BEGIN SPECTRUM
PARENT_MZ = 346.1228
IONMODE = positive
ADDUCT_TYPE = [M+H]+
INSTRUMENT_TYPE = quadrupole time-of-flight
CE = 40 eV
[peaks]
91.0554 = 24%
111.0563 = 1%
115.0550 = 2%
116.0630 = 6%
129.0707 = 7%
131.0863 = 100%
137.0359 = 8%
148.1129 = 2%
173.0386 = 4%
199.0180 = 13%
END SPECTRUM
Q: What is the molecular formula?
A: C17H19N3O3S
Q: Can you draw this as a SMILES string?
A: CCC1c2ccccc2CN1C(=O)Nc1cc(S(C)(=O)=O)ccn1
